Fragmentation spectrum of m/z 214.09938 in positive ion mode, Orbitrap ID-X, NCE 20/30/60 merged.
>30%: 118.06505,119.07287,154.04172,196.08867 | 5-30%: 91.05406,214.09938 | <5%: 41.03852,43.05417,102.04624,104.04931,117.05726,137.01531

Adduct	[M+H]+
Neutral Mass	213.0920
Formula	C11H16ClNO
Precursor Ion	C11H17ClNO+
Fragments	196.08867 C11H15ClN+; 154.04172 C8H9ClN+; 119.07287 C8H9N+; 118.06505 C8H8N+; 91.05406 C7H7+
Diagnostic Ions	91.05406 = benzyl/tropylium
Rdbe	4
Class	Halobenzenes
Groups	alcohol; secondary amine; benzene ring; aryl chloride
Name	Clorprenaline
Smiles	C(C)(C)NCC(O)c1ccccc1Cl
